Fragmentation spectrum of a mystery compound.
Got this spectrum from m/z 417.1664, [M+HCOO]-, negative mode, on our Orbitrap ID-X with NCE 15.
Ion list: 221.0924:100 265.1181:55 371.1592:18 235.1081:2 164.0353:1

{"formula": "C20H24N2O5", "rdbe": "10", "smiles": "CC(C)CC(=O)NCCn1cc(C(=O)O)c(=O)cc1C(O)c1ccccc1"}
